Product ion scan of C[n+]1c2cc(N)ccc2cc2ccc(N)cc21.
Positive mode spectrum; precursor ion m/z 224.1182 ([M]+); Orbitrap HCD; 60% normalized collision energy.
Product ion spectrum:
181.076 (22), 182.084 (999), 193.076 (25), 195.092 (24), 207.092 (52), 209.095 (855), 224.118 (248)
